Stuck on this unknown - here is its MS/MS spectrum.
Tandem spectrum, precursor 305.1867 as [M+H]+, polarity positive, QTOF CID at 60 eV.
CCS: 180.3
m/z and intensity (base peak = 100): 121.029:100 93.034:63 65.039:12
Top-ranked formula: C17H24N2O3
Output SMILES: CC(C)COc1ccc(C(=O)N2CCC(C(N)=O)CC2)cc1
